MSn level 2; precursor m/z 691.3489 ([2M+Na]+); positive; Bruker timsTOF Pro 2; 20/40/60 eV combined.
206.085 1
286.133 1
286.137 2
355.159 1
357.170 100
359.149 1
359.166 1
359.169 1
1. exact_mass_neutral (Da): 334.1805
2. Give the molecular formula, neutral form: C17H23FN4O2
3. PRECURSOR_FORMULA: C34H46F2N8NaO4+
4. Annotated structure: CCNC(=O)N1CCC(NC(=O)NC2CCc3ccc(F)cc32)C1
5. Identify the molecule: N-ethyl-3-{[(6-fluoro-2,3-dihydro-1H-inden-1-yl)carbamoyl]amino}pyrrolidine-1-carboxamide
